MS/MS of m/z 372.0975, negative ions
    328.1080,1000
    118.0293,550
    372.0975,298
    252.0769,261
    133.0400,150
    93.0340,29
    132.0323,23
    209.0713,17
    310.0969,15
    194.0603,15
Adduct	[M-H]-
Neutral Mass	373.1063
Formula	C21H15N3O4
Fragments	328.1080 C20H14N3O2-, 252.0769 C14H10N3O2-
Class	Triazoles
Name	Deferasirox
Smiles	n1c(-c2ccccc2O)nn(-c2ccc(C(=O)O)cc2)c1-c1ccccc1O
Instrument	Orbitrap ID-X
Collision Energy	merged NCE 20/30/60
